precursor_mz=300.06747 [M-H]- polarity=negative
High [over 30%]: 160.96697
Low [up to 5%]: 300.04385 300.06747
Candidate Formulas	C12H17ClN3O2P (+0.2 ppm), C13H17Cl2N3O (-0.4 ppm), C9H20NO6PS (-0.5 ppm), C9H18ClFN3O3P (-3.6 ppm), C11H15F4NO2S (-4.0 ppm); 28 CHNOPSFCl formulas within 5 ppm
Formula	C13H17Cl2N3O
Precursor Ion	C13H16Cl2N3O-
Groups	urea, pyridine, aryl chloride
Smiles	O=C(Nc1cc(Cl)nc(Cl)c1)NC1CCCCCC1
Instrument	Orbitrap ID-X
Collision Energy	30% (normalized)
